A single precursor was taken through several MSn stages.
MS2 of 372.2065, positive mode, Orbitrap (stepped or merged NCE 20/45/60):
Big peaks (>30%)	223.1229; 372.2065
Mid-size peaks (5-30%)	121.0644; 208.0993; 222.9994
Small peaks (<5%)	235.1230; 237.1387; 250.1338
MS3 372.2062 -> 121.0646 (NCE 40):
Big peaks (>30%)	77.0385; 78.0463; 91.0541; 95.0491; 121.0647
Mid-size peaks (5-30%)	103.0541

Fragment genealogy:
C24H26N3O+ -(C16H17N3)-> C8H9O+
ADDUCT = [M+H]+
FORMULA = C24H25N3O
SMILES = CCc1ccc(-c2nc3ccccn3c2CNCc2ccc(OC)cc2)cc1
NAME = {[2-(4-ETHYLPHENYL)IMIDAZO[1,2-A]PYRIDIN-3-YL]METHYL}[(4-METHOXYPHENYL)METHYL]AMINE
